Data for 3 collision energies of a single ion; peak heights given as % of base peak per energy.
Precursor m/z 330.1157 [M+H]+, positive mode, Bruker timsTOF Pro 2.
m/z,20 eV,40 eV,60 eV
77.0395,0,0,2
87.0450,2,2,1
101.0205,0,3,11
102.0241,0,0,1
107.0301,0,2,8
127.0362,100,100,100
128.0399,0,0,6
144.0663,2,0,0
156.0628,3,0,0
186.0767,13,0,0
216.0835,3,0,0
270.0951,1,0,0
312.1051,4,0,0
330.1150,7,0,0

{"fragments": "127.0362 C7H5F2+", "formula": "C15H17F2NO5", "smiles": "O=C(O)CCN(Cc1ccc(F)c(F)c1)C(=O)C1COCCO1", "name": "3-{N-[(3,4-difluorophenyl)methyl]-1-(1,4-dioxan-2-yl)formamido}propanoic acid"}
